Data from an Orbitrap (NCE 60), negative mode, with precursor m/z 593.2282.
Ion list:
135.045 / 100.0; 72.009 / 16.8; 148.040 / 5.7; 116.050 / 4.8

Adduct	[M-H]-
Candidate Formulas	C22H45Cl2N4O8P (+0.5 ppm), C35H34N2O7 (-1.9 ppm), C23H37ClF6N6OS (+2.1 ppm), C23H40ClN6O8P (+3.5 ppm), C24H38ClF6N4O2P (+5.0 ppm); 316 CHNOPSFCl formulas within 5 ppm
Formula	C35H34N2O7
Precursor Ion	C35H33N2O7-
Fragments	135.045 C8H7O2-; 116.050 C8H6N-; 72.009 C2H2NO2-
Smiles	Cc1cc(CNC(CO)C(=O)O)c(OCc2cccc(C#N)c2)cc1OCc1cccc(-c2ccc3c(c2)OCCO3)c1C
